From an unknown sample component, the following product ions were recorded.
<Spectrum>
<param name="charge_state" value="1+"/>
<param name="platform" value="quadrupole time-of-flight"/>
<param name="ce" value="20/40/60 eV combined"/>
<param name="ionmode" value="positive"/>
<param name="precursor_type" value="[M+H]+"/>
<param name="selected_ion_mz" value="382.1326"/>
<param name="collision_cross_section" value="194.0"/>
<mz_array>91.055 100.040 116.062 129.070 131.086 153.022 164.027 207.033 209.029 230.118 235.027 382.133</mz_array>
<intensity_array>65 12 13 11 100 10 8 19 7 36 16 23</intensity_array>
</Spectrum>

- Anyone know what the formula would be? C21H20ClN3O2
- Molecular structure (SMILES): O=C(CCc1nc(-c2ccc(Cl)cc2)no1)N1CCC1Cc1ccccc1
